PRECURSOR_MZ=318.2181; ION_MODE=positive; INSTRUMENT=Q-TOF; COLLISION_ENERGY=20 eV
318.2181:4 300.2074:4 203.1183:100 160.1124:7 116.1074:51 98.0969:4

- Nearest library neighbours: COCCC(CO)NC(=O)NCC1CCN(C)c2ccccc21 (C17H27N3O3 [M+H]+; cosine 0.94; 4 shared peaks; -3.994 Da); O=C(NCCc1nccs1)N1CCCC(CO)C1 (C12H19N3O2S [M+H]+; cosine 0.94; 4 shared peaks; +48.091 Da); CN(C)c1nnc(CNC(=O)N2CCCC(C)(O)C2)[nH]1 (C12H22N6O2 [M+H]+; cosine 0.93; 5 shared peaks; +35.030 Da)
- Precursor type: [M+H]+
- Possible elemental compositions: C18H27N3O2 (+1.6 ppm), C15H28FN3O3 (-2.0 ppm), C13H25F2N7 (-9.9 ppm); 12 CHNOPSFCl formulas within 10 ppm
- Which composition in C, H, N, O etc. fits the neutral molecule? C18H27N3O2
- Note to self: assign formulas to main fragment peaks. 203.1183 C12H15N2O+; 160.1124 C11H14N+; 116.1074 C6H14NO+
- Does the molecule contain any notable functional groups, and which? alcohol, aniline nitrogen, urea, benzene ring
- Propose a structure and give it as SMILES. CN(CC1(CO)CC1)C(=O)NCC1CCN(C)c2ccccc21
